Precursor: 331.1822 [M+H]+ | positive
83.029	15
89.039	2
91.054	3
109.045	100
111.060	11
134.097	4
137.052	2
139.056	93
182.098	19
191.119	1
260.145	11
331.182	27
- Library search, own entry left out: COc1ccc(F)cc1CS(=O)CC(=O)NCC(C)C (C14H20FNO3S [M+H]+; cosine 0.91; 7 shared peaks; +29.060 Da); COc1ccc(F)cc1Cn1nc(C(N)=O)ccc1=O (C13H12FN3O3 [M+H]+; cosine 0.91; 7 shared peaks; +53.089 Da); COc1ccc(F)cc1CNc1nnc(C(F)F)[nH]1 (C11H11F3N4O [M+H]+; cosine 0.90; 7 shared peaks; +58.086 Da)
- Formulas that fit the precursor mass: C19H23FN2O2 (+1.7 ppm), C19H26N2OS (-5.0 ppm), C12H28FN2O5P (+8.9 ppm), C16H24F6 (-10.0 ppm); 37 CHNOPSFCl formulas within 10 ppm
- what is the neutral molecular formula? C19H23FN2O2
- Proposed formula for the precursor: C19H24FN2O2+
- In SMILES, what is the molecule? COc1ccc(F)cc1CN(C)CC(=O)Nc1cccc(C)c1C
- Instrument: Bruker timsTOF Pro 2
- Which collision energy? 20/40/60 eV combined
- Collision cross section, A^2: 176.3
